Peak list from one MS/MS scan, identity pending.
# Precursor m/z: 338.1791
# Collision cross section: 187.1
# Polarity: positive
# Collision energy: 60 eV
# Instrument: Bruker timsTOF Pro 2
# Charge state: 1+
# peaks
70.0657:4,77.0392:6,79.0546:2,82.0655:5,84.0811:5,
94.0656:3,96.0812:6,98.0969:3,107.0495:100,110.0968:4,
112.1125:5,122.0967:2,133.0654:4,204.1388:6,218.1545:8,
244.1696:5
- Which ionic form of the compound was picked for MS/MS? [M+H]+
- MONOISOTOPIC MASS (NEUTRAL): 337.1712
- From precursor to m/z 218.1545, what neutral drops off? C4H8O2S
- Peaks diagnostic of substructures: 107.0495 = hydroxybenzyl, 84.0811 = tetrahydropyridinium (piperidine type), 77.0392 = phenyl
- Formula: C18H27NO3S
- Notes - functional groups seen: phenol, tertiary amine, benzene ring, piperidine
- Annotated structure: O=S1(=O)CCCC1CN1CCC(CCc2ccc(O)cc2)CC1
